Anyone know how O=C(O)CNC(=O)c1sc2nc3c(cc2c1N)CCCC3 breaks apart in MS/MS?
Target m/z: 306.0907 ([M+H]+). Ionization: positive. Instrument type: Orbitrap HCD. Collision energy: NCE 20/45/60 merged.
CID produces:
159.0916[3%]  176.0528[2%]  203.0637[75%][C11H11N2S+]  231.0586[73%][C12H11N2OS+]  249.0688[2%][C12H13N2O2S+]  260.0850[6%][C13H14N3OS+]  306.0904[100%][C14H16N3O3S+]
